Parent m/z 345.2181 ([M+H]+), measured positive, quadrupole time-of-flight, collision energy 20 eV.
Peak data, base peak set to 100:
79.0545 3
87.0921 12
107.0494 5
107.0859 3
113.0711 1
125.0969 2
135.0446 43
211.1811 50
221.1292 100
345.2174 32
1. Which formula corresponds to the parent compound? C20H28N2O3
2. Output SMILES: O=C(CCC1CCCC1)N1CCN(C(=O)C2CC2c2ccco2)CC1
